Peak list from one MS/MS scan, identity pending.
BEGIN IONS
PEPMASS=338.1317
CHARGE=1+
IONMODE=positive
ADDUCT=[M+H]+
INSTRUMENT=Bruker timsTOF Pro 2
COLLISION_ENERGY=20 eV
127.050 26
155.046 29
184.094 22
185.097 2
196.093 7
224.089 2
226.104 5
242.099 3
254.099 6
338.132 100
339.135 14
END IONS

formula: C16H17F2N3O3
smiles: Cc1noc(COCC(=O)N2CCC(c3c(F)cccc3F)C2)n1
